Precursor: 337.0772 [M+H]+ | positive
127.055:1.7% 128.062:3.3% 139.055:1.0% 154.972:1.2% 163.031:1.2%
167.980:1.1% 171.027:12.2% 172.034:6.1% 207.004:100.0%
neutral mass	336.0699
formula	C16H17ClN2O2S
smiles	C1C(C(N)=O)OCCN1Cc1ccc(-c2cccc(Cl)c2)s1
instrument	Bruker timsTOF Pro 2
collision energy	stepped 20/40/60 eV
ccs	249.3
